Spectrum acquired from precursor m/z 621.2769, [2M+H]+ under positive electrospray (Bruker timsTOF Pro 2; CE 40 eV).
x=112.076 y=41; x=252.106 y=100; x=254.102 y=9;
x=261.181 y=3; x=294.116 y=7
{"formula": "C15H22N2O3S", "fragments": "294.116 C15H20NO3S+; 252.106 C13H18NO2S+; 112.076 C6H10NO+", "groups": "amide; sulfonamide; benzene ring", "smiles": "CC(C)c1ccc(S(=O)(=O)NC2(CC(N)=O)CCC2)cc1"}
